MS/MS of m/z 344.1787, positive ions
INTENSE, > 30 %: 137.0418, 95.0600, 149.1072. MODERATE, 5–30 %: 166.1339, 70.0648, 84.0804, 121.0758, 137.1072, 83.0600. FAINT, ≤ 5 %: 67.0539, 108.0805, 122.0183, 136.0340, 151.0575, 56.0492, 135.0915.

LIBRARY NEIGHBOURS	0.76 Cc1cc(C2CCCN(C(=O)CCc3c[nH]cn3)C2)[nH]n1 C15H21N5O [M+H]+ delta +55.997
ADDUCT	[M+H]+
CANDIDATE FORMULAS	C9H23F2N9OS (0.0 ppm), C19H25N3OS (-1.2 ppm), C13H24F3N3O4 (-1.4 ppm), C20H26NO2P (+3.8 ppm); 20 CHNOPSFCl formulas within 5 ppm
FORMULA	C19H25N3OS
FRAGMENTS	166.1339 C9H16N3+; 149.1072 C9H13N2+; 137.0418 C8H9S+; 95.0600 C5H7N2+; 70.0648 C4H8N+
SMILES	Cn1cc(C2CCCN(C(=O)CCc3ccc(SC)cc3)C2)cn1
INSTRUMENT	Orbitrap ID-X
COLLISION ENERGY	NCE 60%
